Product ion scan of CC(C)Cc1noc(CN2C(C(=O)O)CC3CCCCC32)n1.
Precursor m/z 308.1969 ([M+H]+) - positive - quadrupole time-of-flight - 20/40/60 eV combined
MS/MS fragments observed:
m/z 182.1183[100] [C10H16NO2+]; 109.1016[10] [C8H13+]; 136.1127[9] [C9H14N+]; 88.0397[8] [C3H6NO2+]; 154.1233[6] [C9H16NO+]; 308.1973[5] [C16H26N3O3+]; 67.0547[4] [C5H7+]; 95.0859[4] [C7H11+]; 79.0545[3] [C6H7+]; 74.0239[2] [C2H4NO2+]; 91.0545[2] [C7H7+]; 81.0700[2] [C6H9+].
Collision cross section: 176.2
